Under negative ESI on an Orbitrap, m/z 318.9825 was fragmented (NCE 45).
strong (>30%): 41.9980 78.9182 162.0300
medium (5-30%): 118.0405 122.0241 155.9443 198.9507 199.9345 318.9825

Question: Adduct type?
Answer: [M-H]-
Question: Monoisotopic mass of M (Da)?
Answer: 319.9909
Question: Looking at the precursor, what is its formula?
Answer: C12H8BrN4O2-
Question: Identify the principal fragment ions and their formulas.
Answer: 162.0300 C7H4N3O2-; 155.9443 C5H3BrN-; 118.0405 C6H4N3-; 78.9182 Br-; 41.9980 CNO-
Question: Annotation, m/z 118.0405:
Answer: C6H4N3-
Question: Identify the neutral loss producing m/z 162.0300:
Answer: C5H4BrN
Question: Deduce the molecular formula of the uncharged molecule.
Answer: C12H9BrN4O2
Question: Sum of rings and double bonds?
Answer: 10
Question: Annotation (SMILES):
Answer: O=C(NNC(=O)c1cncc(Br)c1)c1cccnc1
